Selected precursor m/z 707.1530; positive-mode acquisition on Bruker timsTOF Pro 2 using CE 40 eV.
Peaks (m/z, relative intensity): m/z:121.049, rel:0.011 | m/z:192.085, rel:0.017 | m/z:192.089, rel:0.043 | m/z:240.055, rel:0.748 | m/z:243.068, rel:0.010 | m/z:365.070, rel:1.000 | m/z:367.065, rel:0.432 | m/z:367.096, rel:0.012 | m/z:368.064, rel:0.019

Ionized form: [2M+Na]+
What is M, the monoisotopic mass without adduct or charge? 342.0805
Write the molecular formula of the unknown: C15H19ClN2O3S
Which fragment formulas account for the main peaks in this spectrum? 365.070 C15H19ClN2NaO3S+
Assigned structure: CC(=O)N1CCN(C(=O)CS(=O)Cc2ccccc2Cl)CC1
